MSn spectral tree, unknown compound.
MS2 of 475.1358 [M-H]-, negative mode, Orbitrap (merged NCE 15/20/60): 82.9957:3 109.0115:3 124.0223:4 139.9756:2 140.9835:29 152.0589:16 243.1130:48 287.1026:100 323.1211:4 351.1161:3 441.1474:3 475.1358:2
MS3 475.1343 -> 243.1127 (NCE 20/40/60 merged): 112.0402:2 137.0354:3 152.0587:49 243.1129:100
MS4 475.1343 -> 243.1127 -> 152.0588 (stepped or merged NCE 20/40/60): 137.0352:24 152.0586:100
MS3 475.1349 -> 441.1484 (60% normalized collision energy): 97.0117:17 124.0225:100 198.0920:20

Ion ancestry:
C23H27N2O5S2- -(C9H12O3S2)-> C14H15N2O2-
C23H27N2O5S2- -(H2S)-> C23H25N2O5S-
Which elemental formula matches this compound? C23H28N2O5S2
Proposed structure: CCOC(=O)C(CCc1ccccc1)NC1CSC(c2cccs2)CN(CC(=O)O)C1=O
Proposed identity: Temocapril
